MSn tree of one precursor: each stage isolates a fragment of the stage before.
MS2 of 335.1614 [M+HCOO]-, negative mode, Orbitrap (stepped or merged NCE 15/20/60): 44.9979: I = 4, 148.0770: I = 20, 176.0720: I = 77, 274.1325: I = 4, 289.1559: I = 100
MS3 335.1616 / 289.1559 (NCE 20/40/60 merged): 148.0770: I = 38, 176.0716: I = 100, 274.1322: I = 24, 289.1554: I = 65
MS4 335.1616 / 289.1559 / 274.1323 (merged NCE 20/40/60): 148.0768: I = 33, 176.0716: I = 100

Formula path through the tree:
C17H23N2O5-, minus CH2O2 gives C16H21N2O3-, minus CH3 gives C15H18N2O3-
Question: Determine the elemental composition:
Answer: C16H22N2O3
Question: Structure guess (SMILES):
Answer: COc1cc(C)c(NC(=O)C2CCCC(=O)N2)c(C)c1C
